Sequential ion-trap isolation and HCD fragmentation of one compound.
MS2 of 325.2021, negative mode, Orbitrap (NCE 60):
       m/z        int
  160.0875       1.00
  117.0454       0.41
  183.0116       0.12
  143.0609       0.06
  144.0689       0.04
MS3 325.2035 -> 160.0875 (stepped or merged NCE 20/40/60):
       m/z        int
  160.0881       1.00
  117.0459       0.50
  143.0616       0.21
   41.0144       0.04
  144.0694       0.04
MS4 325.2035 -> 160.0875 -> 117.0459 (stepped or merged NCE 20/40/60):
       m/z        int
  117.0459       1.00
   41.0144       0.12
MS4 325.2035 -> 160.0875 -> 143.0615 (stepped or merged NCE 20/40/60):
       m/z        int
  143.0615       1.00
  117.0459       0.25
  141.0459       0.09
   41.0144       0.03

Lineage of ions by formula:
C19H25N4O- -(C10H15NO)-> C9H10N3- -(C2H5N)-> C7H5N2-
C19H25N4O- -(C10H15NO)-> C9H10N3- -(H3N)-> C9H7N2-
Which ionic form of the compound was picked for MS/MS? [M-H]-
Elemental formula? C19H26N4O
Best-matching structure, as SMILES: CC(NC(=O)NC1CCC2CCCC2C1)c1nc2ccccc2[nH]1
